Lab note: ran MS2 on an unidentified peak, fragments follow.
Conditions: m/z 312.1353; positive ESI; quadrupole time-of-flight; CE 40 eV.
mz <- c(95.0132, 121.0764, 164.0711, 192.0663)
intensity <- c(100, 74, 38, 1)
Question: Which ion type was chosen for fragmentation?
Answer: [M+H]+
Question: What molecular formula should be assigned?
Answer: C17H17N3O3
Question: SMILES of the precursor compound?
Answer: O=C(C1CCCN1C(=O)c1ccco1)N1CCc2cnccc21
